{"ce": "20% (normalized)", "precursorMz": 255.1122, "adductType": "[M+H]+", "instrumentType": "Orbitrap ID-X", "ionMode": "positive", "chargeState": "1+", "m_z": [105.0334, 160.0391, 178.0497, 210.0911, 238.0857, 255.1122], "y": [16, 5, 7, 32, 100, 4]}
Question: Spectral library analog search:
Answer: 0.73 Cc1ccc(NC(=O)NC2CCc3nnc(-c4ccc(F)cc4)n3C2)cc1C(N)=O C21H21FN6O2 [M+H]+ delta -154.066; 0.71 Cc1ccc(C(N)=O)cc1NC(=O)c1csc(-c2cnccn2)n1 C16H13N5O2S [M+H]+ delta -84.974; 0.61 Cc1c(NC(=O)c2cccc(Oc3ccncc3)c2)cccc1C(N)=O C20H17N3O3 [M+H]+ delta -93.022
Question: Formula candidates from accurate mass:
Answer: C12H18ClF3 (0.0 ppm), C10H15ClN6 (+1.0 ppm), C15H14N2O2 (-2.4 ppm), C8H11FN8O (+3.7 ppm); 8 CHNOPSFCl formulas within 5 ppm
Question: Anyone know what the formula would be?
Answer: C15H14N2O2
Question: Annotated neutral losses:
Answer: H3N (ammonia) to 238.0857; CH3NO (formamide (or NH3 + CO)) to 210.0911
Question: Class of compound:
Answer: Benzenoids > Benzene and substituted derivatives > Benzophenones
Question: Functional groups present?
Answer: amide, ketone, aniline nitrogen, benzene ring
Question: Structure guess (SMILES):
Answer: NC(=O)Cc1cccc(C(=O)c2ccccc2)c1N
Question: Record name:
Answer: Nepafenac
